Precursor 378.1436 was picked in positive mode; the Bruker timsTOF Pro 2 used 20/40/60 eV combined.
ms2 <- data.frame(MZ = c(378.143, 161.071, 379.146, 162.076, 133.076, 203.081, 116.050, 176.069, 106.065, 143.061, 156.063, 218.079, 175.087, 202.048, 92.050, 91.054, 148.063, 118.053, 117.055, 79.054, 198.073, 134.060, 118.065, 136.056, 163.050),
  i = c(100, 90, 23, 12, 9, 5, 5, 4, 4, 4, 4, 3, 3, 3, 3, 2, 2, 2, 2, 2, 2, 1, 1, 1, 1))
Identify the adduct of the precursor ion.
[M+H]+
Neutral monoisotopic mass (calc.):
377.1351
Give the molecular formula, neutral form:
C19H18F3N3O2
2D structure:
Fc1ccccc1N(CC(F)F)C(=O)CCc1c(C)[nH]c(=O)c(C#N)c1C
